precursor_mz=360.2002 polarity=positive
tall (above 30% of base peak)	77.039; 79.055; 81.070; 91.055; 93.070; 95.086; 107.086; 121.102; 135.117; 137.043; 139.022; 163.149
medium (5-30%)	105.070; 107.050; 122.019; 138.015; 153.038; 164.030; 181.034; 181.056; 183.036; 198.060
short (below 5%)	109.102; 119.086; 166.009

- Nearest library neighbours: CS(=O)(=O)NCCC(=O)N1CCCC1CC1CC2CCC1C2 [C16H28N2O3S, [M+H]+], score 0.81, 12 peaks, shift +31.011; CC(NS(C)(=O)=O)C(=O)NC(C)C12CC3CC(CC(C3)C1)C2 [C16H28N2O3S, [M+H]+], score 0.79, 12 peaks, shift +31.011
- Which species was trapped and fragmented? [M+H]+
- So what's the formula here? C21H29NO2S
- Write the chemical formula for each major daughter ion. 139.022 C7H7OS+; 137.043 C8H9S+; 121.102 C9H13+; 107.086 C8H11+; 93.070 C7H9+; 91.055 C7H7+; 81.070 C6H9+; 79.055 C6H7+
- Which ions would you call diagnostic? 91.055 = benzyl/tropylium; 77.039 = phenyl
- Does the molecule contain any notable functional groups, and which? amide; benzene ring
- Canonical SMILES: c1cc(CC(=O)NC(C)C23CC4CC(CC(C4)C2)C3)ccc1S(C)=O
- MS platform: Bruker timsTOF Pro 2
- CE: 60 eV
- Collision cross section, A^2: 192.3
